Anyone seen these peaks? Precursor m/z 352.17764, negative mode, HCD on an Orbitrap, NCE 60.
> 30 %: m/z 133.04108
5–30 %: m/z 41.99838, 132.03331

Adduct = [M-H]-
Precursor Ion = C19H22N5O2-
Diagnostic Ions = 41.99838 = cyanate
Formula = C19H23N5O2
Groups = amide; benzene ring; piperidine; imidazole; pyrazole
Smiles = C1(n2c(=O)[nH]c3ccccc32)CCN(C(=O)c2cc(C)nn2CC)CC1
